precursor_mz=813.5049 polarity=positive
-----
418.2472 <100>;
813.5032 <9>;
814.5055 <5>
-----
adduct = [2M+Na]+
formula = C24H33N3O2
fragments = 418.2472 C24H33N3NaO2+
rdbe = 10
instrument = Bruker timsTOF Pro 2
collision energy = 20 eV
ccs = 284.9
